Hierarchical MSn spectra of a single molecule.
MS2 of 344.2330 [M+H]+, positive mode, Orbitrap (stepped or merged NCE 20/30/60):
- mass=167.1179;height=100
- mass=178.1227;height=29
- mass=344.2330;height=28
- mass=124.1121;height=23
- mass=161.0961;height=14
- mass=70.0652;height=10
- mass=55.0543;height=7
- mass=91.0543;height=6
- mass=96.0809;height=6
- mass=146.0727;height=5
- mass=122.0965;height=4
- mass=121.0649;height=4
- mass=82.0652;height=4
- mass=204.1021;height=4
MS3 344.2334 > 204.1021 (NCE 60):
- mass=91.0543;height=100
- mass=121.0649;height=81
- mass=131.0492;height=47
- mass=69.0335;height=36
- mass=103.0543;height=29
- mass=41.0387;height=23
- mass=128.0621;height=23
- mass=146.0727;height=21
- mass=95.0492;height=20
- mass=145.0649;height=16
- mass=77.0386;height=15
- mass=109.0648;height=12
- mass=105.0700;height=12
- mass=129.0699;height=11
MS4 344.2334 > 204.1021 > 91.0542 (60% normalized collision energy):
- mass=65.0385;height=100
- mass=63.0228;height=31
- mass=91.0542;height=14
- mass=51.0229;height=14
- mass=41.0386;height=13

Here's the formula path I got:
C20H30N3O2+ -(C8H16N2)-> C12H14NO2+ -(C5H7NO2)-> C7H7+
Elemental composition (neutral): C20H29N3O2
Annotation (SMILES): COc1ccc(C2CCN(C(=O)NC3CCN(C4CC4)CC3)C2)cc1
